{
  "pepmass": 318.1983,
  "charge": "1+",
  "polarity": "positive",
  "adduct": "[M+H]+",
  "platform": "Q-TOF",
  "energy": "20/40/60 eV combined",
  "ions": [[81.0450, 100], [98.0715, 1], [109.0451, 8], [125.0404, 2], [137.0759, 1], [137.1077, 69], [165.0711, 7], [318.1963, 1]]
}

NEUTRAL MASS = 317.1903
FRAGMENTS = 137.1077 C8H13N2+; 109.0451 C7H6F+; 81.0450 C4H5N2+
DIAGNOSTIC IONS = 109.0451 = fluorobenzyl
FORMULA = C18H24FN3O
SMILES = CC(C)(C)n1cc(CNC2CCCOc3ccc(F)cc32)cn1
